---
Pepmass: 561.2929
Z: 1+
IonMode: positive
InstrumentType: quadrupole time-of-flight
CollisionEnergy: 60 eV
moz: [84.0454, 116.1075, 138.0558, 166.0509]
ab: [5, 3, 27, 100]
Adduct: [2M+H]+
Neutral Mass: 280.1423
Formula: C14H20N2O4
Fragments: 166.0509 C8H8NO3+, 138.0558 C7H8NO2+, 116.1075 C6H14NO+, 84.0454 C4H6NO+
Groups: amide, pyridine
Smiles: Cc1cc(O)cc(=O)n1CC(=O)N1CCOCC(C)C1
